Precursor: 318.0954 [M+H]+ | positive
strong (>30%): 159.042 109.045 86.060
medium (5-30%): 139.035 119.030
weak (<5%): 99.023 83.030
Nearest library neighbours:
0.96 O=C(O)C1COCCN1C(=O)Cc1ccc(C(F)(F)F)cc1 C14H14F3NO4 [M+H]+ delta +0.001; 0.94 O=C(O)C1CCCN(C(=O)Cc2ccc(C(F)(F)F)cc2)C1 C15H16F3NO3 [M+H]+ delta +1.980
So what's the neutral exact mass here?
317.0875
Suggest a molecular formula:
C14H14F3NO4
What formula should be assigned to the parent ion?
C14H15F3NO4+
What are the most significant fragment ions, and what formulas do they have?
159.042 C8H6F3+; 139.035 C8H5F2+; 119.030 C8H4F+; 109.045 C7H6F+; 99.023 C8H3+; 86.060 C4H8NO+
Q: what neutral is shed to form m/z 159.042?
C6H9NO4
Functional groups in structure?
carboxylic acid; amide; benzene ring; morpholine; trifluoromethyl
Translate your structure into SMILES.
O=C(O)C1COCCN1C(=O)Cc1cccc(C(F)(F)F)c1
Known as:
4-{2-[3-(trifluoromethyl)phenyl]acetyl}morpholine-3-carboxylic acid
Which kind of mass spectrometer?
Bruker timsTOF Pro 2
CE:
60 eV
Collision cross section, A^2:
168.4
